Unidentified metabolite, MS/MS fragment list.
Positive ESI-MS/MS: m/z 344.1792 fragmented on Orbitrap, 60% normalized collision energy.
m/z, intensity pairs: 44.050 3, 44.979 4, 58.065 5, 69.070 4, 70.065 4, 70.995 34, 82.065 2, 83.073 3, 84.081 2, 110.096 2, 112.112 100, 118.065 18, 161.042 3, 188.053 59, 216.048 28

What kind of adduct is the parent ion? [M+H]+
From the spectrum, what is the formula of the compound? C19H25N3OS
Structure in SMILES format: Cc1ccc(-c2nc(CC(=O)NCC3CCN(C)CC3)cs2)cc1
